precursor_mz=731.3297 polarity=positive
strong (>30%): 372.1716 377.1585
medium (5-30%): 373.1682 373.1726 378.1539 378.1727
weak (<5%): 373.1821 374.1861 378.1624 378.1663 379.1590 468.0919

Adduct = [2M+Na]+
Formula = C19H22N4O3
Fragments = 377.1585 C19H22N4NaO3+
Instrument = Bruker timsTOF Pro 2
Collision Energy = 60 eV
Ccs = 262.0
